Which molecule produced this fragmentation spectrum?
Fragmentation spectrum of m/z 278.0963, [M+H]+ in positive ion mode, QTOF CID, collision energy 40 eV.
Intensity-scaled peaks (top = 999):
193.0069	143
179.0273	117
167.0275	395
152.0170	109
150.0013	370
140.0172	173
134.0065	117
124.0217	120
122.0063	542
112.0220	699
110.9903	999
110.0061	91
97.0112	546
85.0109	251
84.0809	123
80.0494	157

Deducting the [M+H]+ adduct from the precursor gives 278.0963 - 1.0073 = 277.0890 Da.
The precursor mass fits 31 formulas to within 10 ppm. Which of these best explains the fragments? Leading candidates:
C13H15N3O2S +1.9 ppm, 100%
C10H16FN3O3S -2.2 ppm, 85%
C11H20NO3PS -4.1 ppm, 85%
C12H20ClNO2S -4.7 ppm, 64%
C8H16ClN7S +5.0 ppm, 95%
Preferred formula C13H15N3O2S -- +1.9 ppm, RDBE 8, strongest fragment support.
Fragment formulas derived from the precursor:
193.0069 C8H5N2O2S+, loss of C5H11N
167.0275 C7H7N2OS+, loss of C6H9NO
150.0013 C7H4NOS+, loss of C6H12N2O
134.0065 C7H4NS+, loss of C6H12N2O2
124.0217 C6H6NS+, loss of C7H10N2O2
122.0063 C6H4NS+, loss of C7H12N2O2
85.0109 C4H5S+, loss of C9H11N3O2
84.0809 C5H10N+, loss of C8H6N2O2S
80.0494 C5H6N+, loss of C8H10N2O2S
Substructures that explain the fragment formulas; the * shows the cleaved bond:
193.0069 *C(=O)Nc1cc(-c2cccs2)on1
167.0275 *Nc1cc(-c2cccs2)on1
150.0013 *c1cc(-c2cccs2)on1
85.0109 *c1cccs1
Identified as 3-(cyclopropylmethyl)-3-methyl-1-[5-(thiophen-2-yl)-1,2-oxazol-3-yl]urea (C13H15N3O2S); SMILES: CN(CC1CC1)C(=O)Nc1cc(-c2cccs2)on1
